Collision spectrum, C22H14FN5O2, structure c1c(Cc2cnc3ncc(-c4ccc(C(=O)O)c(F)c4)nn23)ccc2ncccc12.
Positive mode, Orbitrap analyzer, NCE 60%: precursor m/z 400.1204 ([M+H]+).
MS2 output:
143.0728	100
167.0729	96
181.0759	94
166.0651	72
169.0760	50
208.0869	44
142.0650	29	C10H8N+
168.0682	22
58.0649	15
154.0650	15
235.0979	13
207.0792	11
354.1148	7	C21H13FN5+
191.0602	6
193.0635	5
130.0653	4	C9H8N+
206.0710	4
187.0301	3
106.0396	3
192.0682	3
